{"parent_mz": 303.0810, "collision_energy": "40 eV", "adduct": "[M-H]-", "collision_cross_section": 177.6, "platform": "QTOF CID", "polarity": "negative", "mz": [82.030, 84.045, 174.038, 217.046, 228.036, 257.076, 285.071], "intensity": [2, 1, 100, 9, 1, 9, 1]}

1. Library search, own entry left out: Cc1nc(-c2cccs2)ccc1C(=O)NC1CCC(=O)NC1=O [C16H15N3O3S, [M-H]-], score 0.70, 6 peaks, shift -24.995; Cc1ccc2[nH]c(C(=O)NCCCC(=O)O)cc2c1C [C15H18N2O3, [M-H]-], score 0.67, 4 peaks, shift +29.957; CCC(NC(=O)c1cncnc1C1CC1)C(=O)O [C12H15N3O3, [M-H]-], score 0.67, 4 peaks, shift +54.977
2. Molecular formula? C15H16N2O3S
3. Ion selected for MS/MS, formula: C15H15N2O3S-
4. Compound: 4-{[3-(4-methyl-1,3-thiazol-2-yl)phenyl]formamido}butanoic acid
5. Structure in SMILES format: Cc1csc(-c2cccc(C(=O)NCCCC(=O)O)c2)n1
